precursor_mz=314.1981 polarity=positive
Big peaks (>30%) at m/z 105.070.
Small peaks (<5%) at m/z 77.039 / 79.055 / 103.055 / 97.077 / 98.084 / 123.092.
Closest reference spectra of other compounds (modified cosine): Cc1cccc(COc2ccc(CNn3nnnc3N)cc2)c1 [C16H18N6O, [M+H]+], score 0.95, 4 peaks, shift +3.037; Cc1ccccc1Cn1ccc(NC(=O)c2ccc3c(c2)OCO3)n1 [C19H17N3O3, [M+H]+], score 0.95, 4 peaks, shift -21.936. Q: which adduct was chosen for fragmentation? [M+H]+. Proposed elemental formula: C17H23N5O. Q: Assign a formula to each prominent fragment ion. 105.070 C8H9+, 79.055 C6H7+, 77.039 C6H5+. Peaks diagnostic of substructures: 77.039 = phenyl. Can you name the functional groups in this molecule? amide, tertiary amine, benzene ring. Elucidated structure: Cc1ccccc1CN1CCCN(C(=O)Cn2ccnn2)CC1. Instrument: Bruker timsTOF Pro 2. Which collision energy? 40 eV. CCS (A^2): 170.1.
